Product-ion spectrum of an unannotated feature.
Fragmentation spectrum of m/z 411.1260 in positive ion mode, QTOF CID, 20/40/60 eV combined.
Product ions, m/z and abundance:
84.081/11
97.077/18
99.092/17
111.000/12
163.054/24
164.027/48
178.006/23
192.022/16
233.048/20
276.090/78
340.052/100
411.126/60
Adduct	[M+H]+
Neutral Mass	410.1179
Precursor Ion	C18H24ClN4O3S+
Fragments	340.052 C14H15ClN3O3S+, 276.090 C14H15ClN3O+, 164.027 C9H7ClN+
Neutral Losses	C4H9N (pyrrolidine) to 340.052
Formula	C18H23ClN4O3S
Rdbe	9
Groups	tertiary amine, sulfonamide, benzene ring, piperazine, pyrrolidine, aryl chloride
Smiles	O=S(=O)(N1CCCC1)N1CCN(Cc2cc(-c3ccc(Cl)cc3)no2)CC1
Name	1-{[3-(4-chlorophenyl)-1,2-oxazol-5-yl]methyl}-4-(pyrrolidine-1-sulfonyl)piperazine
